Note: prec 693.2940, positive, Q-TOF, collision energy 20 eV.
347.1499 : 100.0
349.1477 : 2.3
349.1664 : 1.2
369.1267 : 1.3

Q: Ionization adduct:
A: [2M+H]+
Q: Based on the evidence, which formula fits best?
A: C20H18N4O2
Q: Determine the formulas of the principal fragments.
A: 347.1499 C20H19N4O2+
